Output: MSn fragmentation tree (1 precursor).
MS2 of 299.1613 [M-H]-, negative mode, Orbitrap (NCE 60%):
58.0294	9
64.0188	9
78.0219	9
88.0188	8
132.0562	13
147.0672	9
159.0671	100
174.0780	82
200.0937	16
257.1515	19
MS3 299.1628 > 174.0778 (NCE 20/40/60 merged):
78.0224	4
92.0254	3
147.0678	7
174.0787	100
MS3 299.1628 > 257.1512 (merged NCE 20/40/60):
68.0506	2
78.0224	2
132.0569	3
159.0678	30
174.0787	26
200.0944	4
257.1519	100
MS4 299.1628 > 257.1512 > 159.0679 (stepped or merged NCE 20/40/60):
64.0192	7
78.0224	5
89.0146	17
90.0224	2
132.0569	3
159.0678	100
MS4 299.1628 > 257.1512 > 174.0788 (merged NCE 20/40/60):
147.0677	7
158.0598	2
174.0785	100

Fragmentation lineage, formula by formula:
C15H19N6O- -(C7H11NO)-> C8H8N5-
C15H19N6O- -(C2H2O)-> C13H17N6- -(C5H10N2)-> C8H7N4-
C15H19N6O- -(C2H2O)-> C13H17N6- -(C5H9N)-> C8H8N5-
Neutral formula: C15H20N6O. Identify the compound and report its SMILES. CC(=O)N1CCC(Nc2ccc3nnc(C4CC4)n3n2)CC1.
